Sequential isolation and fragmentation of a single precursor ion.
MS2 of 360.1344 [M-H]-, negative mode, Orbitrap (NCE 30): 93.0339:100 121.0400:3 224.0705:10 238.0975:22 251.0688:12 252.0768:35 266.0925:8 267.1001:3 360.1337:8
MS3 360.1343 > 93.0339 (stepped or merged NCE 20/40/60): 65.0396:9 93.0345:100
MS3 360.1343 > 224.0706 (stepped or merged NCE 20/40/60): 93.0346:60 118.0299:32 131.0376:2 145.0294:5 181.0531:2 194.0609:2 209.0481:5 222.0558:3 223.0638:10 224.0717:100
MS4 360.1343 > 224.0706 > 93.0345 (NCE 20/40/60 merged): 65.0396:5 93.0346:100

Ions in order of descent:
C21H18N3O3- -(C15H13N3O2)-> C6H5O-
C21H18N3O3- -(C7H8N2O)-> C14H10NO2- -(C8H5NO)-> C6H5O-
1. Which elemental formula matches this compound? C21H19N3O3
2. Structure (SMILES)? COc1ccc(C=NNC(=O)c2cccnc2)cc1COc1ccccc1
